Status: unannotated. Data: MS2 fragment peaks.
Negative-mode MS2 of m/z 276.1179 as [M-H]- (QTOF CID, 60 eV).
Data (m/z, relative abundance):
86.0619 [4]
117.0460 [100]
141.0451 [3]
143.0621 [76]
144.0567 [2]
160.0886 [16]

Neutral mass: 277.1249. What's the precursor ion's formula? C14H18N3OS-. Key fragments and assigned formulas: 160.0886 C9H10N3-; 143.0621 C9H7N2-; 117.0460 C7H5N2-. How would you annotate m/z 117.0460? C7H5N2-. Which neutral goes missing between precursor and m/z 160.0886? C5H8OS. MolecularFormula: C14H19N3OS. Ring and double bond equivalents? 7. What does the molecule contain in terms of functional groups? amide; thioether; benzene ring; imidazole. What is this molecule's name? N-[1-(1H-1,3-benzodiazol-2-yl)ethyl]-2-(methylsulfanyl)butanamide. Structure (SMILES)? CCC(SC)C(=O)NC(C)c1nc2ccccc2[nH]1.
